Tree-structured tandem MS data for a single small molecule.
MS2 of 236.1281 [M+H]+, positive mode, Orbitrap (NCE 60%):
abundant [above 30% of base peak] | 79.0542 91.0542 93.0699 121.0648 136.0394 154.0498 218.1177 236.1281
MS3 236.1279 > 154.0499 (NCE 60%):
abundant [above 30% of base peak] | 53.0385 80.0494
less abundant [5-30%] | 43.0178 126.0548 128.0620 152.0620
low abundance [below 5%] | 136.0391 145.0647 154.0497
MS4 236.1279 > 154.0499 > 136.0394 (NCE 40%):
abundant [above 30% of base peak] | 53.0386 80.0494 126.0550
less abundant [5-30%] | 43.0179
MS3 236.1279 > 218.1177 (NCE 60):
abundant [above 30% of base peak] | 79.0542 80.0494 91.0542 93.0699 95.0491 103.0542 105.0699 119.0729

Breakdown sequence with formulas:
C13H18NO3+ -(C6H10)-> C7H8NO3+ -(H2O)-> C7H6NO2+
C13H18NO3+ -(H2O)-> C13H16NO2+
Best-fit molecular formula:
C13H17NO3
Output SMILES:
CC(C)C1CCc2[nH]c(=O)c(C(=O)O)cc2C1
